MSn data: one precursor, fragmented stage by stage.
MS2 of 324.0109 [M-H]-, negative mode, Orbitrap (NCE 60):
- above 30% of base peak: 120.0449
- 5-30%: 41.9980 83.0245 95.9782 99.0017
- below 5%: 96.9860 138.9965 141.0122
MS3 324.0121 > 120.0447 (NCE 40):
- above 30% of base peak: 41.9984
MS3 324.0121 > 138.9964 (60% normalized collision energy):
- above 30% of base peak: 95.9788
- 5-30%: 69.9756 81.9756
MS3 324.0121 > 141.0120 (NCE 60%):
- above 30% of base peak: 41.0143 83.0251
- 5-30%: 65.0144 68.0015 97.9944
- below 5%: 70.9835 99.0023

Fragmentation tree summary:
C12H10N3O4S2- -(C5H4N2O3S2)-> C7H6NO-
C12H10N3O4S2- -(C7H7NO3S)-> C5H3N2OS-
C12H10N3O4S2- -(C7H5NO3S)-> C5H5N2OS-
Question: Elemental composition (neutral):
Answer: C12H11N3O4S2
Question: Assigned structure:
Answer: CC(=O)Nc1ncc(S(=O)(=O)NC(=O)c2ccccc2)s1
